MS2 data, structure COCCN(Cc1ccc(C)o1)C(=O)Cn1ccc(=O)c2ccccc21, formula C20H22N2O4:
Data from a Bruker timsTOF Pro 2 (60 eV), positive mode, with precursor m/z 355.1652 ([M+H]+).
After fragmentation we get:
strong (>30%): 95.0495 146.0604
medium (5-30%): 159.0683 158.0605 130.0655
weak (<5%): 186.0554 215.0812 67.0548 77.0390
